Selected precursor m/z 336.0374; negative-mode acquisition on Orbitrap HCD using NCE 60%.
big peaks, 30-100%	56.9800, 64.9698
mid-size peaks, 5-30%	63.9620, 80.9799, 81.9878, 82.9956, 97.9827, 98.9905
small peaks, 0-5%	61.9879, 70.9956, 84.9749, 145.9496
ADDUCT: [M-H]-
FORMULA: C15H15NO4S2
SMILES: O=C(O)c1ccc(S(=O)(=O)N2CCCC2c2ccccc2)s1
